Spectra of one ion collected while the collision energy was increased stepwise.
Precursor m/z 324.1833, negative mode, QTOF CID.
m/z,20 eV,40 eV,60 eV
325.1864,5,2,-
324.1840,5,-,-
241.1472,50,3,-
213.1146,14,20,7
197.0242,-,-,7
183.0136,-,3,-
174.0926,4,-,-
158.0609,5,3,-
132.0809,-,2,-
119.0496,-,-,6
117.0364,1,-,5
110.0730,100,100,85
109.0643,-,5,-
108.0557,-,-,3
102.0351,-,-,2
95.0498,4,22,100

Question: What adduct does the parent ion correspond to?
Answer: [M-H]-
Question: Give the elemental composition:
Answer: C18H23N5O
Question: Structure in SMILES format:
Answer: CCc1nnc2n1CCN(C(C(=O)NC1CC1)c1ccccc1)C2
